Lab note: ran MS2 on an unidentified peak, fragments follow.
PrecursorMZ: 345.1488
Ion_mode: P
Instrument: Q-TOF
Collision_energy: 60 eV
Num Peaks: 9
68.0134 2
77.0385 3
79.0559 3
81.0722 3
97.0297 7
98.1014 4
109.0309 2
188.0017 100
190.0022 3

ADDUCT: [M+H]+
FORMULA: C15H24N2O5S
SMILES: CCCN(CC1CCCCO1)C(=O)c1cc(S(N)(=O)=O)oc1C
